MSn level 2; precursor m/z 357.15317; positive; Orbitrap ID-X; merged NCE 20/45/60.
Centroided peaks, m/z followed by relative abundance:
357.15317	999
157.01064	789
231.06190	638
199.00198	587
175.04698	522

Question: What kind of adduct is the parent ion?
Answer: [M+Na]+
Question: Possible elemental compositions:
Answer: C14H24F2N4OS (+0.2 ppm), C16H22N4O4 (-0.5 ppm), C11H23ClN8O2 (+2.1 ppm), C11H22F4N4O3 (+3.4 ppm); 18 CHNOPSFCl formulas within 5 ppm
Question: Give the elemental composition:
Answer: C16H22N4O4
Question: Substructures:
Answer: ester, amide, methoxy, secondary amine, pyridine
Question: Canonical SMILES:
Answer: COC(=O)c1cccc(NC(=O)CNC2(C(N)=O)CCCCC2)n1
Question: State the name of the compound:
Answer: methyl 6-{2-[(1-carbamoylcyclohexyl)amino]acetamido}pyridine-2-carboxylate
